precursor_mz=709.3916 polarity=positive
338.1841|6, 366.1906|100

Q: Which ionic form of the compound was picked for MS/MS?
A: [2M+Na]+
Q: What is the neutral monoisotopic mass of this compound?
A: 343.2008
Q: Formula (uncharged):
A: C18H25N5O2
Q: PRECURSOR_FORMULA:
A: C36H50N10NaO4+
Q: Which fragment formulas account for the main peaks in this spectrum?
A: 366.1906 C18H25N5NaO2+
Q: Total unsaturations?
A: 9
Q: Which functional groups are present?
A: urea, benzene ring
Q: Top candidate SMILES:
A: CC(NC(=O)NCCC1CCCCO1)c1ccc(-n2ccnn2)cc1
Q: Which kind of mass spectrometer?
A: Bruker timsTOF Pro 2
Q: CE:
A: 40 eV
Q: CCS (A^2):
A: 251.0
